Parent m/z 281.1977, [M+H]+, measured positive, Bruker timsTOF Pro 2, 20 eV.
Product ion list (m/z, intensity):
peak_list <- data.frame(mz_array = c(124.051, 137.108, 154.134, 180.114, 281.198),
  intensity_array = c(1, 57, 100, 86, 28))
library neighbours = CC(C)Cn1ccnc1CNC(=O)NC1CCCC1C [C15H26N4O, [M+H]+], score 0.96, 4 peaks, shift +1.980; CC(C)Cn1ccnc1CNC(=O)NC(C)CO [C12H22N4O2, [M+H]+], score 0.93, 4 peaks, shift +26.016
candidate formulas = C14H24N4O2 (+1.8 ppm), C11H25FN4O3 (-2.3 ppm), C13H29ClN2O2 (-4.8 ppm), C9H25ClN8 (+4.8 ppm), C13H28O6 (+6.5 ppm); 6 CHNOPSFCl formulas within 10 ppm
formula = C14H24N4O2
precursor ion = C14H25N4O2+
smiles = CC(C)Cn1ccnc1CNC(=O)NC1CCCOC1
